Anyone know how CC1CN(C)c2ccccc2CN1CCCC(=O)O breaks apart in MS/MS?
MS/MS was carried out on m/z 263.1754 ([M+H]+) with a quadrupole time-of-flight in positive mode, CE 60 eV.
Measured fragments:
large, 30-100% | 91.0544 / 118.0655
medium, 5-30% | 65.0390 / 77.0387 / 106.0653 / 117.0575 / 120.0808 / 130.0651 / 132.0812 / 134.0966 / 144.0809 / 148.1121
small, 0-5% | 69.0340 / 79.0545 / 87.0443 / 93.0700 / 105.0702 / 115.0547 / 131.0700 / 146.0962
CCS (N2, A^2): 157.8
